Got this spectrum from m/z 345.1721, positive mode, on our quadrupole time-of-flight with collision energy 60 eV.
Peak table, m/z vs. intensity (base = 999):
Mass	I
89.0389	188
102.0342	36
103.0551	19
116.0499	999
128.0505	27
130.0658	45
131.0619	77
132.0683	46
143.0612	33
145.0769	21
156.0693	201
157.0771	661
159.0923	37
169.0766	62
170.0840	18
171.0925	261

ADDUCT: [M+H]+
NEUTRAL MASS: 344.1637
PRECURSOR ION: C21H21N4O+
FRAGMENTS: 171.0925 C11H11N2+, 169.0766 C11H9N2+, 157.0771 C10H9N2+, 156.0693 C10H8N2+, 132.0683 C8H8N2+, 131.0619 C8H7N2+, 116.0499 C8H6N+, 89.0389 C7H5+
FORMULA: C21H20N4O
RDBE: 14
GROUPS: amide, nitrile, benzene ring, imidazole
SMILES: CN(Cc1ccc(C#N)cc1)C(=O)Cn1c(C2CC2)nc2ccccc21
